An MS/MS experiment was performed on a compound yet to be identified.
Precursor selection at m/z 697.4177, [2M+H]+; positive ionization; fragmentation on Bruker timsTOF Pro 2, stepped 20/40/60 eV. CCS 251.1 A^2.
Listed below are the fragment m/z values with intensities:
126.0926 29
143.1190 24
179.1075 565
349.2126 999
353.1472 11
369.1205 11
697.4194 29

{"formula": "C19H28N2O4", "smiles": "COc1ccc(C(C)(C)C(=O)NC2CCC(=O)NC2(C)C)cc1OC", "name": "2-(3,4-dimethoxyphenyl)-N-(2,2-dimethyl-6-oxopiperidin-3-yl)-2-methylpropanamide"}
